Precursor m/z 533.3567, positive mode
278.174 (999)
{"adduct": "[2M+Na]+", "formula": "C14H25NO3", "fragments": "278.174 C14H25NNaO3+", "instrument": "Bruker timsTOF Pro 2", "collision_energy": "60 eV", "ccs": "235.4"}
